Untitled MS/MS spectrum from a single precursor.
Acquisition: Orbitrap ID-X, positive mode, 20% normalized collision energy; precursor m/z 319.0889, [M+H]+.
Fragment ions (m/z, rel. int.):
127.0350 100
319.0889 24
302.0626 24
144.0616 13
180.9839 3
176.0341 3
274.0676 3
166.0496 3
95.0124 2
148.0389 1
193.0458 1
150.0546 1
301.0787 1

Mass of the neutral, [M+H]+ basis: 319.0889 - 1.0073 = 318.0816 Da
Mass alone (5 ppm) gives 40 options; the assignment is C16H12F2N2O3, error +0.1 ppm, RDBE 11.
How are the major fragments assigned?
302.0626 C16H10F2NO3+, loss of ammonia (H3N)
144.0616 C7H8F2N+, loss of C9H5NO3
127.0350 C7H5F2+, loss of C9H8N2O3
Structural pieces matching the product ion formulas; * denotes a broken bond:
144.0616 *NCc1c(F)cccc1F
127.0350 *Cc1c(F)cccc1F
Structure: O=C(Cc1cc(-c2ccco2)on1)NCc1c(F)cccc1F (C16H12F2N2O3).
